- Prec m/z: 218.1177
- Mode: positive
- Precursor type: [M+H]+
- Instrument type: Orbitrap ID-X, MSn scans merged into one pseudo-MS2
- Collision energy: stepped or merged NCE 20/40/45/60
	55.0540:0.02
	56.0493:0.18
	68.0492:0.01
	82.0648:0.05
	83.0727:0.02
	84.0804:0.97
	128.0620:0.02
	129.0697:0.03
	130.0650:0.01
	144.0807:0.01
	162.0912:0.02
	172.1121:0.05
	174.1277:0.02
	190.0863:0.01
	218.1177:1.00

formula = C13H15NO2
smiles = C1C2C=CC3=CC(=O)OC13C1CCCCN21
main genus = Flueggea
